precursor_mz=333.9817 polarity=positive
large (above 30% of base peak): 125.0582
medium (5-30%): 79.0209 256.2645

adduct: [M+H]+
candidate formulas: C11H9Cl2N3O3S (+0.8 ppm), C9H11Cl2FNO5P (+2.5 ppm), C14H5Cl2F4N (+2.7 ppm), C12H2Cl2FN7 (+3.4 ppm); 43 CHNOPSFCl formulas within 5 ppm
formula: C11H9Cl2N3O3S
smiles: COc1nccnc1NS(=O)(=O)c1cccc(Cl)c1Cl
instrument: Orbitrap ID-X
collision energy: NCE 30
